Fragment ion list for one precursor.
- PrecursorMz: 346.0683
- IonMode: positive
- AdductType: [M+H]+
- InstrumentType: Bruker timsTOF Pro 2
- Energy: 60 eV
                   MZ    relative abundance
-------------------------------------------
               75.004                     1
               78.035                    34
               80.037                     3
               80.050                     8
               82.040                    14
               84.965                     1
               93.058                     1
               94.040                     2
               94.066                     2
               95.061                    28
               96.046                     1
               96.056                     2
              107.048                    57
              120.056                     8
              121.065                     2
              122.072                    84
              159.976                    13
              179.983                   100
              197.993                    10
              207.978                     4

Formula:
C13H11ClF3N5O
Any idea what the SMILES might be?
N(C(=O)c1ncc(C(F)(F)F)cc1Cl)C1(c2nnc[nH]2)CCC1
